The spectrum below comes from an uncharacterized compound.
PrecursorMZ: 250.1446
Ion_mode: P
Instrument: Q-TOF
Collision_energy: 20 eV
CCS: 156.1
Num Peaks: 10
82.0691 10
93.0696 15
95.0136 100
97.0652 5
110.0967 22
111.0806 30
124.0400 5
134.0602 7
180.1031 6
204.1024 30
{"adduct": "[M+H-H2O]+", "precursor_ion": "C14H20NO3+", "formula": "C14H21NO4", "rdbe": "5", "groups": "amide, alcohol, furan", "smiles": "CCOC1CC(O)(CNC(=O)c2ccoc2)C1(C)C", "name": "N-[(3-ethoxy-1-hydroxy-2,2-dimethylcyclobutyl)methyl]furan-3-carboxamide"}
